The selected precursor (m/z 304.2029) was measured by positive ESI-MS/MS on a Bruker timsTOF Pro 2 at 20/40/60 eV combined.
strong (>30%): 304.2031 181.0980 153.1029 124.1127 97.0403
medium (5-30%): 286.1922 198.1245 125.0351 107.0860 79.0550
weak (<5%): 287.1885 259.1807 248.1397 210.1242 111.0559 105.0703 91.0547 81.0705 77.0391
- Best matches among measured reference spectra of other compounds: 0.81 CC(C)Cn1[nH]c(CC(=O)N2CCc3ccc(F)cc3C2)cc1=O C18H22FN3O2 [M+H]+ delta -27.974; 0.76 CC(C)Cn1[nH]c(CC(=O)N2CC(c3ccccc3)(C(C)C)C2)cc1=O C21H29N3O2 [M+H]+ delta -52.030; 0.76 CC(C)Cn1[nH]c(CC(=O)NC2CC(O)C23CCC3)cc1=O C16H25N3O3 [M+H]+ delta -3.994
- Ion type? [M+H]+
- Which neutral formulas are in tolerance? C17H25N3O2 (+3.1 ppm), C12H26ClN7 (+5.9 ppm), C12H25F4N3O (+7.4 ppm), C10H22FN9O (+8.2 ppm), C14H26F5N (-9.6 ppm); 11 CHNOPSFCl formulas within 10 ppm
- State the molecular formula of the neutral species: C17H25N3O2
- Which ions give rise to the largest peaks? 181.0980 C9H13N2O2+; 153.1029 C8H13N2O+; 97.0403 C4H5N2O+
- Translate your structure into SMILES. CC(C)Cn1[nH]c(CC(=O)NC2C3C4CCC(C4)C23)cc1=O
- Identity: 2-[1-(2-methylpropyl)-5-oxo-2,5-dihydro-1H-pyrazol-3-yl]-N-{tricyclo[3.2.1.0,2,4]octan-3-yl}acetamide
